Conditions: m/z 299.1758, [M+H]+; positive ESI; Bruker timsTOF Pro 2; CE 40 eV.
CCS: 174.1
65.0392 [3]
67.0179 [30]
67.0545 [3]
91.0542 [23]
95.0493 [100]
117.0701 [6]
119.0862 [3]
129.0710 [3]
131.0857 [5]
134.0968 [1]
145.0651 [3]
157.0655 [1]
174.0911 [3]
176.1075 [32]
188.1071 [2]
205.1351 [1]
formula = C18H22N2O2
diagnostic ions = 91.0542 = benzyl/tropylium
smiles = C1(CNC(=O)C=C2CCC2)CC(=O)N(C)C1c1ccccc1
